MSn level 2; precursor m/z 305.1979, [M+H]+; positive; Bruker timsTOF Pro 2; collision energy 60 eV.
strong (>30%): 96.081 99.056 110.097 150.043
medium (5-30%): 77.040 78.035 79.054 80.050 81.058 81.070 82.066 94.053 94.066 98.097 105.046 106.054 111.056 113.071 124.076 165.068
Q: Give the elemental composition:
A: C16H24N4O2
Q: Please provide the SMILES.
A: C(=O)(Nc1cc(C)cnc1OC)N1CCCC2CN(C)CC21
